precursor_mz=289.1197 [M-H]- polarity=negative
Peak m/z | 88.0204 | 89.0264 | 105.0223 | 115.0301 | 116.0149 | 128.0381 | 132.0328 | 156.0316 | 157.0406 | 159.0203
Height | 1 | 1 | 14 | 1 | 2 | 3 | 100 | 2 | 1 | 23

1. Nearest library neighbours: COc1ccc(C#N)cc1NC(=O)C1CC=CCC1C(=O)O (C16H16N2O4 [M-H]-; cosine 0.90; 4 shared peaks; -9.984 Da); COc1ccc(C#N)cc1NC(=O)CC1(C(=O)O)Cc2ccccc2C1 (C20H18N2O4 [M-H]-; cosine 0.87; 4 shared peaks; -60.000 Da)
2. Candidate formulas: C15H24ClFS (-0.5 ppm), C15H18N2O4 (+1.1 ppm), C12H19FN2O5 (-2.8 ppm), C8H15FN8O3 (+6.4 ppm), C13H17F3N2O2 (+9.5 ppm); 28 CHNOPSFCl formulas within 10 ppm
3. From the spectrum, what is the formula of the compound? C15H18N2O4
4. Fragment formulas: 159.0203 C8H3N2O2-, 132.0328 C7H4N2O-
5. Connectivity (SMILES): COc1ccc(C#N)cc1NC(=O)CC(C)(C)CC(=O)O
6. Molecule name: 4-[(5-cyano-2-methoxyphenyl)carbamoyl]-3,3-dimethylbutanoic acid
7. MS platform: Bruker timsTOF Pro 2
8. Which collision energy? 60 eV
9. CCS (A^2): 168.2
